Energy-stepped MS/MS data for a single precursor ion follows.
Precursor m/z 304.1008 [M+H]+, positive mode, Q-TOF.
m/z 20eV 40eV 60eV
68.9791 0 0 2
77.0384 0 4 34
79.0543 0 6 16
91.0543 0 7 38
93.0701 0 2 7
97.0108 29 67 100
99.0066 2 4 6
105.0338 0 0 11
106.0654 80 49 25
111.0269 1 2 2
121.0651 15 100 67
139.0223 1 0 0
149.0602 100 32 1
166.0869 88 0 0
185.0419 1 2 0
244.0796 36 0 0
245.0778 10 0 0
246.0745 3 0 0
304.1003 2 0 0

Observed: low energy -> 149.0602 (C9H9O2+) base peak; high energy -> 97.0108 (C5H5S+) base peak.
- Which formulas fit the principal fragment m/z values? 244.0796 C14H14NOS+; 166.0869 C9H12NO2+; 149.0602 C9H9O2+; 121.0651 C8H9O+; 106.0654 C7H8N+; 105.0338 C7H5O+; 97.0108 C5H5S+; 91.0543 C7H7+
- Molecular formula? C16H17NO3S
- Structure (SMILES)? COC(=O)C(NC(=O)CCc1cccs1)c1ccccc1
